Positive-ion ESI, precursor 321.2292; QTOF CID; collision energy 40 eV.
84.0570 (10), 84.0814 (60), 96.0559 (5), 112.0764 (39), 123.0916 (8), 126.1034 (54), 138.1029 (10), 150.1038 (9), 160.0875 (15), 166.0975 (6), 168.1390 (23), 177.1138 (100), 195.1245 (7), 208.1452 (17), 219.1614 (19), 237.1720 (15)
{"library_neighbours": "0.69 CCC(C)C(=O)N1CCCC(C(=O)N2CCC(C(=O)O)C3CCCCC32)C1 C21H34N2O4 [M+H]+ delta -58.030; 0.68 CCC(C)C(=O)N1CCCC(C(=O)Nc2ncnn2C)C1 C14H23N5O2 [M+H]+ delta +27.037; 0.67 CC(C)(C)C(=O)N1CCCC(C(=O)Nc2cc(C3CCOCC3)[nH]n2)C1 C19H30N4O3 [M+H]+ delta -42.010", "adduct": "[M+H]+", "neutral_mass": "320.2212", "candidate_formulas": "C17H28N4O2 (+2.2 ppm), C16H33ClN2O2 (-3.5 ppm), C14H32N4O2S (-8.3 ppm); 12 CHNOPSFCl formulas within 10 ppm", "formula": "C17H28N4O2", "diagnostic_ions": "84.0814 = tetrahydropyridinium (piperidine type)", "smiles": "CC(C)n1cc(NC(=O)C2CCCN(C(=O)C(C)(C)C)C2)cn1"}
